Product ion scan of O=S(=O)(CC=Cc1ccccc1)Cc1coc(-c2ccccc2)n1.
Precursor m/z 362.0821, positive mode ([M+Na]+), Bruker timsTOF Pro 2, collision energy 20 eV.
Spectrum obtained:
high: 117.070 / 181.050 / 362.082
mid: 190.091 / 298.120
low: 115.054 / 190.085
